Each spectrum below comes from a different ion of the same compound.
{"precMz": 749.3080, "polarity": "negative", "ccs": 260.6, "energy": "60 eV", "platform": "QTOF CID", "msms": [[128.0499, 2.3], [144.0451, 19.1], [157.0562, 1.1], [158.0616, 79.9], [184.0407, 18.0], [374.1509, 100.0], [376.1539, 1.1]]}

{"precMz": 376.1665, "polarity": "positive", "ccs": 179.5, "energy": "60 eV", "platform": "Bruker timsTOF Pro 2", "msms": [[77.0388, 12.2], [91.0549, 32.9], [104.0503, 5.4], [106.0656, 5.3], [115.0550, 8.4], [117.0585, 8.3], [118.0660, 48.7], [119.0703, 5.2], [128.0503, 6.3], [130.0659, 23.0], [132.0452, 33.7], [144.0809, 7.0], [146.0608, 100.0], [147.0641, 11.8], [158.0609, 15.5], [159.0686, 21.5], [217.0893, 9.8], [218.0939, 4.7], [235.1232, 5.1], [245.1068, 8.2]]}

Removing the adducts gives 375.1576 from 749.3080 as [2M-H]-; 375.1592 from 376.1665 as [M+H]+.
Question: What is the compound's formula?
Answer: C22H21N3O3
Question: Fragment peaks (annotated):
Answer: from the [M+H]+ precursor, 146.0608 C9H8NO+; 132.0452 C8H6NO+; 130.0659 C9H8N+; 118.0660 C8H8N+; 91.0549 C7H7+
Question: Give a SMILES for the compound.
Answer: O=C(Cn1ccc(=O)c2ccccc21)Nc1cccc(CN2CCCC2=O)c1
